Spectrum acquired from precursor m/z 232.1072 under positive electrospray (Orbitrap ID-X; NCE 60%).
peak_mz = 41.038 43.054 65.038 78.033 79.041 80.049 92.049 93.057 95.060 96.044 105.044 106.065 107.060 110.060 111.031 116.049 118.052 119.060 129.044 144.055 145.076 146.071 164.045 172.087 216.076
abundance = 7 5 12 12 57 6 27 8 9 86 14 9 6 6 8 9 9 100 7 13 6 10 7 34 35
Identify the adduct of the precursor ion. [M+H]+. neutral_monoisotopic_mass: 231.1008. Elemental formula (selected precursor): C12H14N3O2+. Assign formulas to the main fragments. 216.076 C11H10N3O2+; 172.087 C10H10N3+; 119.060 C7H7N2+; 92.049 C6H6N+; 79.041 C5H5N+. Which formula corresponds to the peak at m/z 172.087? C10H10N3+. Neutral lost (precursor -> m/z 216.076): CH4. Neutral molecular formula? C12H13N3O2. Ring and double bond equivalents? 8. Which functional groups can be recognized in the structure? carboxylic acid, pyridine, pyrazole. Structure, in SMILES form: CC(C)c1cc(C(=O)O)nn1-c1ccncc1.
